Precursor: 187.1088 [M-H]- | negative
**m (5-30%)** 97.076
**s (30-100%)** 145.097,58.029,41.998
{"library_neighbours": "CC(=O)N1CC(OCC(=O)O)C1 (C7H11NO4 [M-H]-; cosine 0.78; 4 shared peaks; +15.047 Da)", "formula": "C8H16N2O3", "fragments": "58.029 C2H4NO-; 41.998 CNO-", "class": "Organic acids and derivatives > Carboxylic acids and derivatives", "groups": "carboxylic acid; amide; primary amine", "smiles": "C(C)(=O)NC(CCCCN)C(=O)O", "instrument": "Orbitrap ID-X", "collision_energy": "NCE 60"}
